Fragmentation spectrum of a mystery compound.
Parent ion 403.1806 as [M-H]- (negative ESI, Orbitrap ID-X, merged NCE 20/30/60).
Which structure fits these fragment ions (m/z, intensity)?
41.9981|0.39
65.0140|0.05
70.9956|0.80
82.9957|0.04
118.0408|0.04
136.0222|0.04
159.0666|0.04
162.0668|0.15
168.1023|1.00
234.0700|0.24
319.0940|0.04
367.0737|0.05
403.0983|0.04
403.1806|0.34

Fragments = 234.0700 C11H12N3OS-; 168.1023 C9H14NO2-; 41.9981 CNO-
Formula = C20H28N4O3S
Groups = amide; alcohol; thiazole
Smiles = Cc1nc(-c2c(C)c(C)nn(C)c2=O)sc1C(=O)NCC(O)C1CCCCC1
